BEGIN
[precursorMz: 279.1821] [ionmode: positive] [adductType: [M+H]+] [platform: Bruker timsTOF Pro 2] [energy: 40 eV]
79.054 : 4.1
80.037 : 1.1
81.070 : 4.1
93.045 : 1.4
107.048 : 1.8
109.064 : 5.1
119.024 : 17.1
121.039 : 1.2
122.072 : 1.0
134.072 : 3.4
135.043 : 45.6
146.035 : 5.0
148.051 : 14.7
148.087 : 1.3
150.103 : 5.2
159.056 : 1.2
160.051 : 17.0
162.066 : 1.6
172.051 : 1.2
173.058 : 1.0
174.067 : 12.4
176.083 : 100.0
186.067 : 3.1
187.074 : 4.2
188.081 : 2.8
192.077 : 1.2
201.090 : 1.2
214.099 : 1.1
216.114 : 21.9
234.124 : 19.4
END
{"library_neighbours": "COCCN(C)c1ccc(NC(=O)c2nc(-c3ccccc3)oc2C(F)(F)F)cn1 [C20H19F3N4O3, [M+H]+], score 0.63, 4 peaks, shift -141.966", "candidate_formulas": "C14H22N4O2 (+2.0 ppm), C13H27ClN2O2 (-4.6 ppm), C9H23ClN8 (+5.0 ppm); 7 CHNOPSFCl formulas within 10 ppm", "formula": "C14H22N4O2", "precursor_ion": "C14H23N4O2+", "neutral_losses": "C2H7N (dimethylamine or ethylamine) to 234.124", "smiles": "CCNC(=O)Nc1ccc(N2CC(C)OC(C)C2)nc1"}
